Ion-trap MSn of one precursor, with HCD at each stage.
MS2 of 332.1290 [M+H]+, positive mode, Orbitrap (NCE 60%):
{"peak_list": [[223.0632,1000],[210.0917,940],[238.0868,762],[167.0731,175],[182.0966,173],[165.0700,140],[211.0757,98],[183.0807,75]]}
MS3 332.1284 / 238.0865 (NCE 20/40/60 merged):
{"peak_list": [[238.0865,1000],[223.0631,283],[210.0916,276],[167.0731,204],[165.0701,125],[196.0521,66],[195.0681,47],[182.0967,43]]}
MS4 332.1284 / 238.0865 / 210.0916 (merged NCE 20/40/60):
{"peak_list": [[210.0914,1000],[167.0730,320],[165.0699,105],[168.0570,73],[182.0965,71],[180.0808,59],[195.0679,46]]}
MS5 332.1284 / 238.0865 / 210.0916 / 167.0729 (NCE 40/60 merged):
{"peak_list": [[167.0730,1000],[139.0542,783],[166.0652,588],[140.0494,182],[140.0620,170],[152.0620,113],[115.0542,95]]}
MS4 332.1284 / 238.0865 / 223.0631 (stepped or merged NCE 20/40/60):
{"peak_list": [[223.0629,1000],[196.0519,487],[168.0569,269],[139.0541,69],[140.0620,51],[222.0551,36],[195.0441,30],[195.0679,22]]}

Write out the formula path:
C21H18NO3+, minus C6H6O gives C15H12NO2+, minus CO gives C14H12NO+, minus C2H3O gives C12H9N+
C21H18NO3+, minus C6H6O gives C15H12NO2+, minus CH3 gives C14H9NO2+
{"formula": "C21H17NO3", "smiles": "Cc1cccc2c1NC(=O)C2(c1ccc(O)cc1)c1ccc(O)cc1", "name": "BHPI"}
